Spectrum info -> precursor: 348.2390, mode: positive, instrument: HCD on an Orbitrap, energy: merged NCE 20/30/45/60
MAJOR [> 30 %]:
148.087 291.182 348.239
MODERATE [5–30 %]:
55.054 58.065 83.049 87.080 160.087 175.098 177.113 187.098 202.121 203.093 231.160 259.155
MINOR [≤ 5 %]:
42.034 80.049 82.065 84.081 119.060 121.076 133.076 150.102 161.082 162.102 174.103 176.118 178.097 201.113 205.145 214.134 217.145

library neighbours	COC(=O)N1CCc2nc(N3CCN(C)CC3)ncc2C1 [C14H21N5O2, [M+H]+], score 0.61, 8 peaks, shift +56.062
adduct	[M+H]+
formula	C18H29N5O2
precursor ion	C18H30N5O2+
rdbe	7
smiles	CCC(C)(OC)C(=O)N1CCc2nc(N3CCN(C)CC3)ncc2C1
